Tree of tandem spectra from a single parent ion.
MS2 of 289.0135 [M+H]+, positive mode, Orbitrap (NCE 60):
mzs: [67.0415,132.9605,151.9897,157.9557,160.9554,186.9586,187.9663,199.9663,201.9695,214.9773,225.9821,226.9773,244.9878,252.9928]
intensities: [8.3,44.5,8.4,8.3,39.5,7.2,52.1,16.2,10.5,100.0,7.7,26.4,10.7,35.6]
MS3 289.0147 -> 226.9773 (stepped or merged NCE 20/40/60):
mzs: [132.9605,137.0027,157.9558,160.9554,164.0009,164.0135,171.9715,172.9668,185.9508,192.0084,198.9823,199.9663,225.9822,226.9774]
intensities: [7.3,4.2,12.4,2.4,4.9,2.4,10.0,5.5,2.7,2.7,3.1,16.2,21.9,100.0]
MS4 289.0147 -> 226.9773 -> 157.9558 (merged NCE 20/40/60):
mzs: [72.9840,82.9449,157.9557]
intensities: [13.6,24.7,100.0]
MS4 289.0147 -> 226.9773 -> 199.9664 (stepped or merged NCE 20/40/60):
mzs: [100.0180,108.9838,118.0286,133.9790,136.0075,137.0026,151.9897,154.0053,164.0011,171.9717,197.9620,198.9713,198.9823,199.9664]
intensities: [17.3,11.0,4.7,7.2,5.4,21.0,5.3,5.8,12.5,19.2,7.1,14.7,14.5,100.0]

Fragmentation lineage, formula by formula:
C11H11Cl2N2O3+ -(C2H6O2)-> C9H5Cl2N2O+ -(C3H3NO)-> C6H2Cl2N+
C11H11Cl2N2O3+ -(C2H6O2)-> C9H5Cl2N2O+ -(CHN)-> C8H4Cl2NO+
- Give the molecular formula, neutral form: C11H10Cl2N2O3
- Deduced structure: OC1CN(c2nc3cc(Cl)cc(Cl)c3o2)CC1O
